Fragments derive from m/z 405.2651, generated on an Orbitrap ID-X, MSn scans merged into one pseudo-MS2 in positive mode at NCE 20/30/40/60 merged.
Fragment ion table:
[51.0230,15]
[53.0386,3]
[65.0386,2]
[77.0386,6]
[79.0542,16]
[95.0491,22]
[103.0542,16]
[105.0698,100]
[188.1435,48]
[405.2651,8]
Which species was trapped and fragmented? [M+H]+. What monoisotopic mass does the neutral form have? 404.2576. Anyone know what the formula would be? C25H32N4O. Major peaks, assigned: 188.1435 C13H18N+; 105.0698 C8H9+; 79.0542 C6H7+. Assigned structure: Cc1ccccc1CN1CCC(N2CCC(n3c(=O)[nH]c4ccccc43)CC2)CC1. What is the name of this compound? TBPB.
